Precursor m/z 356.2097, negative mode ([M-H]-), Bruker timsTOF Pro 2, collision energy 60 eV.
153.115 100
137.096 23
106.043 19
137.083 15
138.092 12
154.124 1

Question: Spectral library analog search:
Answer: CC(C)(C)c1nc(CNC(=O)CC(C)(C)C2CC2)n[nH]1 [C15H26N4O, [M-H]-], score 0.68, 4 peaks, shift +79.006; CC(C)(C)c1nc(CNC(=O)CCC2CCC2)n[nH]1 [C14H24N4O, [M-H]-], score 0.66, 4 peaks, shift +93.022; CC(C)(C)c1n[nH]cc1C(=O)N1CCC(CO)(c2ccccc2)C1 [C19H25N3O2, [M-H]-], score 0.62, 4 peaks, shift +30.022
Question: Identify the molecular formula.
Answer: C19H27N5O2
Question: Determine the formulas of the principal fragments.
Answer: 153.115 C7H13N4-, 137.096 C9H13O-, 106.043 C5H4N3-
Question: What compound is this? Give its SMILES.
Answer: CC1(C)CN(C(=O)NCc2n[nH]c(C(C)(C)C)n2)Cc2ccccc2O1
Question: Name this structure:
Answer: N-[(5-tert-butyl-1H-1,2,4-triazol-3-yl)methyl]-2,2-dimethyl-2,3,4,5-tetrahydro-1,4-benzoxazepine-4-carboxamide
